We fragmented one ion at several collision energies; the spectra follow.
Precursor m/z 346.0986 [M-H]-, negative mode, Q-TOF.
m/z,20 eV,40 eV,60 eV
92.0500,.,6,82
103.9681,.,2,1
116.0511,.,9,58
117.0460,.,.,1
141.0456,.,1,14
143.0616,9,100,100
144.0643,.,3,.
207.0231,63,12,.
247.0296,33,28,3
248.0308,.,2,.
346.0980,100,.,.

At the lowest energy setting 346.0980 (C15H16N5O3S-) is the base peak; at the highest, 143.0616 (C9H7N2-) is.
Question: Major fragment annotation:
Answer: 207.0231 C9H7N2O2S-, 143.0616 C9H7N2-, 141.0456 C9H5N2-
Question: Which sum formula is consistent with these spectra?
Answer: C15H17N5O3S
Question: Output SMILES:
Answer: CC(C)(C)c1nc(NS(=O)(=O)c2cnn(-c3ccccc3)c2)no1
